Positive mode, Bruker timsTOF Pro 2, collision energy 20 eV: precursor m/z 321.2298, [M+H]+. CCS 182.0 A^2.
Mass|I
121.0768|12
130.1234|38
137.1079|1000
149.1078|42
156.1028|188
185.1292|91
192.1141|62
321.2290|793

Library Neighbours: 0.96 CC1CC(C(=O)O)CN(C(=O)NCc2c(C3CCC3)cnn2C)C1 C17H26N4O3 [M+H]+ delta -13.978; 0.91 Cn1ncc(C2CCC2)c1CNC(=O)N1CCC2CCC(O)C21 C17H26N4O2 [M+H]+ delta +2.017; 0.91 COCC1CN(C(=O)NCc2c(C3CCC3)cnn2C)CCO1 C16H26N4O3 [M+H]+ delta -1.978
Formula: C17H28N4O2
Smiles: CC1CN(C(=O)NCc2c(C3CCC3)cnn2C)CC1(C)CO
